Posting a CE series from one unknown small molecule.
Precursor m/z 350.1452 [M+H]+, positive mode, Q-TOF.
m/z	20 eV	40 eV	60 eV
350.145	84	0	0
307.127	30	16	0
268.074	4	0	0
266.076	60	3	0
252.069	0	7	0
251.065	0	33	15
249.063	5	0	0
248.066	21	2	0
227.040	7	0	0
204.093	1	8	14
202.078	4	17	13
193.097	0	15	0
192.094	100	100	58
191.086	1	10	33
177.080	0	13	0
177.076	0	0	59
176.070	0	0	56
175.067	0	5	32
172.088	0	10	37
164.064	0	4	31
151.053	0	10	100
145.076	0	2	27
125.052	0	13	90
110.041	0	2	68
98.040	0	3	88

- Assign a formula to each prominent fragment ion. 110.041 C6H5FN+
- Deduce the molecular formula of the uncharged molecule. C16H20FN5OS
- Library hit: 2-(tert-butylsulfanyl)-N-[5-(5-cyclopropyl-1H-1,2,3,4-tetrazol-1-yl)-2-fluorophenyl]acetamide
- What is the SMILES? CC(C)(C)SCC(=O)Nc1cc(-n2nnnc2C2CC2)ccc1F
